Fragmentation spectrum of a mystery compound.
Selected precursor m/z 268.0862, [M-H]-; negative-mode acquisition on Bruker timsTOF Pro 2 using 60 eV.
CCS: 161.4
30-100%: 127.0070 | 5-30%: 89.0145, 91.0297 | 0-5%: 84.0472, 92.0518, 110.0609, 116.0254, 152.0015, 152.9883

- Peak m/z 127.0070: C5H4ClN2-
- For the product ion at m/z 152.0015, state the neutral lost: C6H12O2
- What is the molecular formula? C12H16ClN3O2
- Note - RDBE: 6
- What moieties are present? alcohol; urea; pyridine; pyrrolidine; aryl chloride
- Name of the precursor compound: N-(5-chloropyridin-3-yl)-2-(hydroxymethyl)-2-methylpyrrolidine-1-carboxamide
- SMILES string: CC1(CO)CCCN1C(=O)Nc1cncc(Cl)c1
